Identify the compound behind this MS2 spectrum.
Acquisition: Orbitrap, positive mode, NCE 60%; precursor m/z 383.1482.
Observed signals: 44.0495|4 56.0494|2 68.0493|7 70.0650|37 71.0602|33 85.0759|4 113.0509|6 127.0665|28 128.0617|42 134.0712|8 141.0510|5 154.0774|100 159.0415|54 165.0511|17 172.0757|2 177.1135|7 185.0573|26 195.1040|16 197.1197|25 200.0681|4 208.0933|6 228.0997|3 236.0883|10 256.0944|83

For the [M+H]+ case the neutral comes to 383.1482 - 1.0073 = 382.1409 Da.
formula_candidates=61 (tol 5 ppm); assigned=C18H18F4N4O; error=-2.0 ppm; rdbe=10
Sub-formulas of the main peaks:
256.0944 C13H13F3NO+, loss of C5H6FN3
236.0883 C13H12F2NO+, loss of C5H7F2N3
197.1197 C9H14FN4+, loss of C9H5F3O
195.1040 C9H12FN4+, loss of C9H7F3O
159.0415 C8H6F3+, loss of C10H13FN4O
154.0774 C7H9FN3+, loss of C11H10F3NO
134.0712 C7H8N3+, loss of C11H11F4NO
128.0617 C5H7FN3+, loss of C13H12F3NO
70.0650 C4H8N+, loss of C14H11F4N3O
Observed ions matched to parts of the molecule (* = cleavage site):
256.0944 *CCN(CC*)C(=O)Cc1cccc(C(F)(F)F)c1
197.1197 *N1CCN(c2ncnc(C)c2F)CC1
195.1040 *N1CCN(c2ncnc(C)c2F)CC1
159.0415 *Cc1cccc(C(F)(F)F)c1
Spectrum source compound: Cc1ncnc(N2CCN(C(=O)Cc3cccc(C(F)(F)F)c3)CC2)c1F, C18H18F4N4O.
